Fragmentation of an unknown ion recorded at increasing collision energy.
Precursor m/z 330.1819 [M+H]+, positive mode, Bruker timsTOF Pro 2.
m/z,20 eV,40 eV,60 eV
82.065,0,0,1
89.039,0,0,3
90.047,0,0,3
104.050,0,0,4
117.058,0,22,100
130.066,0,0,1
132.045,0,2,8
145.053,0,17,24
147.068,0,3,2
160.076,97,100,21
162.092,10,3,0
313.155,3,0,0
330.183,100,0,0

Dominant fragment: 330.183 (C18H24N3O3+) at low energy, 117.058 (C8H7N+) at high energy.
Label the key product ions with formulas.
160.076 C10H10NO+, 145.053 C9H7NO+, 117.058 C8H7N+
What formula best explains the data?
C18H23N3O3
Proposed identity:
2-{1-[2-(5-methoxy-1H-indol-1-yl)acetyl]piperidin-4-yl}acetamide
Elucidated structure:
COc1ccc2c(ccn2CC(=O)N2CCC(CC(N)=O)CC2)c1
